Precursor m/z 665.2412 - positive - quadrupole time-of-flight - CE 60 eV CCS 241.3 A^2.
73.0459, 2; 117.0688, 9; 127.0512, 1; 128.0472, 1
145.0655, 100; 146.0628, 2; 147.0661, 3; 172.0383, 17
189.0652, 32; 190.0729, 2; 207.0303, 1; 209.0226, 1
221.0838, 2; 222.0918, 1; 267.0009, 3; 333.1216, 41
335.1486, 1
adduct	[2M+H]+
formula	C20H16N2O3
fragments	333.1216 C20H17N2O3+, 189.0652 C10H9N2O2+, 145.0655 C10H9O+
smiles	CC(NC(=O)c1c[nH]c(=O)c2ccccc12)c1cc2ccccc2o1
